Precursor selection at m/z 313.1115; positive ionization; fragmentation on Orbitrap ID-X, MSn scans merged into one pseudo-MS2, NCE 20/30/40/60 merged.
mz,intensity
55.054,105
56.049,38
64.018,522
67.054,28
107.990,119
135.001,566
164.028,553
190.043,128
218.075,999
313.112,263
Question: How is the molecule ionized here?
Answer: [M+H]+
Question: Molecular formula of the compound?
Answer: C16H16N4OS
Question: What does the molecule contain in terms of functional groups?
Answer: pyridine, pyrrolidine, thiophene, pyrimidine
Question: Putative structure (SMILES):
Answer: c1ccc(OCC2CCN(c3ncnc4sccc34)C2)nc1
